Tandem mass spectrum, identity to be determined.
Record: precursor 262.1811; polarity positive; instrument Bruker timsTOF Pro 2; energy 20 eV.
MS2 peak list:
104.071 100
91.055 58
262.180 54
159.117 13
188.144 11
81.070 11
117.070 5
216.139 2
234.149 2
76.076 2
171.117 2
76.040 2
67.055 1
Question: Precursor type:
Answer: [M+H]+
Question: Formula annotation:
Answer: C16H23NO2
Question: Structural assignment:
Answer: C1(Cc2ccccc2)CCC(NC(=O)COCC)C1
